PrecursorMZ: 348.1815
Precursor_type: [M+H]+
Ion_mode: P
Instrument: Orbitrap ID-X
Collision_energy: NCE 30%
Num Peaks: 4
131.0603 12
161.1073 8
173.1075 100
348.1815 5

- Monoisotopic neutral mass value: 347.1746
- Looking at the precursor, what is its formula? C20H22N5O+
- Major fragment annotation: 173.1075 C11H13N2+; 161.1073 C10H13N2+; 131.0603 C8H7N2+
- Which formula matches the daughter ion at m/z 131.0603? C8H7N2+
- To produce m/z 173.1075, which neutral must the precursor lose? C9H9N3O
- Which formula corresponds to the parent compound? C20H21N5O
- How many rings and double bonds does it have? 13
- Functional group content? amide; benzene ring; imidazole; pyrazole
- Which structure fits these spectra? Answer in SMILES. CC(C)n1cnc2cc(CNC(=O)c3nn(C)c4ccccc34)ccc21
- Any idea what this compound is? 1-METHYL-N-{[1-(PROPAN-2-YL)-1H-1,3-BENZODIAZOL-5-YL]METHYL}-1H-INDAZOLE-3-CARBOXAMIDE
